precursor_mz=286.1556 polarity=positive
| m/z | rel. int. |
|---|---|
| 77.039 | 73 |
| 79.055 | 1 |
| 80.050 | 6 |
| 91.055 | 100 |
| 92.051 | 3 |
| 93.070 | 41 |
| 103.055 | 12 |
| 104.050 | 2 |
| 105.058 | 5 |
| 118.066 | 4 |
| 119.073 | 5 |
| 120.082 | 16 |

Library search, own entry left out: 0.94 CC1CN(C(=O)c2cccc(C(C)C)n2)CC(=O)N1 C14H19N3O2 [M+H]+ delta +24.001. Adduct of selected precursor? [M+H]+. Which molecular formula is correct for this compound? C16H19N3O2. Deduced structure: CCNC(=O)NCc1ccc(Cn2ccccc2=O)cc1. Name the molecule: 3-ethyl-1-({4-[(2-oxo-1,2-dihydropyridin-1-yl)methyl]phenyl}methyl)urea. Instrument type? Bruker timsTOF Pro 2. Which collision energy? 60 eV. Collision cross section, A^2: 162.1.
